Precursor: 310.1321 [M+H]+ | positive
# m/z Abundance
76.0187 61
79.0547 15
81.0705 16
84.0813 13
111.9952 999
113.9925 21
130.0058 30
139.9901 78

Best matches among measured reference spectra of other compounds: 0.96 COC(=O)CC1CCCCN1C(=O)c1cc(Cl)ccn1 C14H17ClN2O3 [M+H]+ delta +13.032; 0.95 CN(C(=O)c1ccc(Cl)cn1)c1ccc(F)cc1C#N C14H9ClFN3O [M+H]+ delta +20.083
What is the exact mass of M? 309.1244
Based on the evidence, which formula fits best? C15H20ClN3O2
Assign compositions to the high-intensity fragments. 139.9901 C6H3ClNO+, 111.9952 C5H3ClN+, 76.0187 C5H2N+
Which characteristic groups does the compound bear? amide; pyridine; piperidine; aryl chloride
Name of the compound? 2-[1-(3-chloropyridine-2-carbonyl)piperidin-2-yl]-N-ethylacetamide
Tentative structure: CCNC(=O)CC1CCCCN1C(=O)c1ncccc1Cl
Instrument: Bruker timsTOF Pro 2
Energy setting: 60 eV
CCS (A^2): 168.2
